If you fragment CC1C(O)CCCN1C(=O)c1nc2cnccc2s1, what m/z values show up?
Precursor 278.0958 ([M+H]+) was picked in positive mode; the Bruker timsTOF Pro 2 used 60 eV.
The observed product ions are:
68.0502 (6, C4H6N+), 70.0659 (15, C4H8N+), 77.0395 (6, C6H5+), 78.0344 (29, C5H4N+), 79.0546 (12, C6H7+), 81.0702 (6, C6H9+), 82.0657 (24, C5H8N+), 83.0735 (20, C5H9N+), 86.0609 (21, C4H8NO+), 96.0814 (16, C6H10N+), 98.0970 (52, C6H12N+), 99.0813 (19, C6H11O+), 103.0302 (5), 110.0064 (6), 137.0172 (100, C6H5N2S+)
Collision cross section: 168.4
